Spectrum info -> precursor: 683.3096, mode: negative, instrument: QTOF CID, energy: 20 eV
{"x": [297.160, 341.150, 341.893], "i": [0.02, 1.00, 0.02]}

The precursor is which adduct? [2M-H]-. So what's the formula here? C19H22N2O4. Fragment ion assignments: 341.150 C19H21N2O4-. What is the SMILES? Cc1ccc2nc(C)c(C(=O)N(CC(=O)O)C3CCOCC3)cc2c1.
